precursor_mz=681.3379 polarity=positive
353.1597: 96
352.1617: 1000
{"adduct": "[2M+Na]+", "formula": "C18H23N3O3", "instrument": "Bruker timsTOF Pro 2", "collision_energy": "60 eV", "ccs": "280.1"}
